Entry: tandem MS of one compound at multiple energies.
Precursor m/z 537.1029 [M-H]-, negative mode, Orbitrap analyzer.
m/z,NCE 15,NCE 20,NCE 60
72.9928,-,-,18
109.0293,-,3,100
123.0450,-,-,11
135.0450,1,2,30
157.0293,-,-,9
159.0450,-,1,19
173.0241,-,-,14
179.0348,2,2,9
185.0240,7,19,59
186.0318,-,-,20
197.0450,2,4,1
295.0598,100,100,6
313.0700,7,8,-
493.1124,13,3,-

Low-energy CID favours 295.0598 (C17H11O5-), whereas high-energy CID favours 109.0293 (C6H5O2-).
1. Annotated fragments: 493.1124 C26H21O10-, 295.0598 C17H11O5-, 186.0318 C11H6O3-, 185.0240 C11H5O3-, 173.0241 C10H5O3-, 159.0450 C10H7O2-, 135.0450 C8H7O2-, 123.0450 C7H7O2-
2. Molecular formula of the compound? C27H22O12
3. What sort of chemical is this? Phenylpropanoids and polyketides > 2-arylbenzofuran flavonoids
4. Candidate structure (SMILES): O=C(O)C=Cc1ccc(O)c2c1C(C(=O)OC(Cc1ccc(O)c(O)c1)C(=O)O)C(c1ccc(O)c(O)c1)O2
